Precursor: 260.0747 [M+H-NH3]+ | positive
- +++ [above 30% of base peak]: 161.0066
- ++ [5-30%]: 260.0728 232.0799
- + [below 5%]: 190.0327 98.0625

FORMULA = C14H16N2O2S
PRECURSOR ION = C14H14NO2S+
FRAGMENTS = 232.0799 C13H14NOS+; 161.0066 C9H5OS+
SMILES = CC(C)(CNC(=O)c1cc2ccccc2s1)C(N)=O
INSTRUMENT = Bruker timsTOF Pro 2
COLLISION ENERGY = 20 eV
CCS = 157.2
